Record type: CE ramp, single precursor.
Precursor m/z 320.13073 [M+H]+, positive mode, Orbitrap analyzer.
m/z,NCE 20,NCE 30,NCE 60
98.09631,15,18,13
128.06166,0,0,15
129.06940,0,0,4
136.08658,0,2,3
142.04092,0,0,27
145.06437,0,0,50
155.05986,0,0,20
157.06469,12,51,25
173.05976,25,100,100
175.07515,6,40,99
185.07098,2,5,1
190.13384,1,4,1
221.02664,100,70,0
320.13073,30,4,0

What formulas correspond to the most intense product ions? 221.02664 C11H9O3S+; 157.06469 C11H9O+; 145.06437 C10H9O+; 142.04092 C10H6O+; 128.06166 C10H8+; 98.09631 C6H12N+. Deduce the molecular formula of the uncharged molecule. C17H21NO3S. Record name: methyl 4-[(3-methyl-1-piperidinyl)sulfonyl]-1-naphthyl ether. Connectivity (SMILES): COc1ccc(S(=O)(=O)N2CCCC(C)C2)c2ccccc12.
